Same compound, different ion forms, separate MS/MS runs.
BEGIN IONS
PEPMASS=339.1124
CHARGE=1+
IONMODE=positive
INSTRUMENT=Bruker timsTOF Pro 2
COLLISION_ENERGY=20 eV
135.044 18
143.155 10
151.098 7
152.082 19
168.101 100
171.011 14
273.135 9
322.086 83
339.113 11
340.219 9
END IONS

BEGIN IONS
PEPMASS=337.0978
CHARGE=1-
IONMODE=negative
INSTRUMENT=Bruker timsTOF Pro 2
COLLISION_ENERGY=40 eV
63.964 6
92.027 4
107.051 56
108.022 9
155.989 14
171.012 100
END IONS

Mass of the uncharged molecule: 338.1051 from 339.1124 as [M+H]+; 338.1051 from 337.0978 as [M-H]-.
FORMULA	C14H18N4O4S
FRAGMENTS	from the [M-H]- precursor, 171.012 C7H7O3S-; 108.022 C4H2N3O-; 107.051 C7H7O-; 92.027 C4H2N3-; 63.964 O2S-
SMILES	COc1ccc(S(=O)(=O)Nc2c(C(C)C)n[nH]c2C(N)=O)cc1
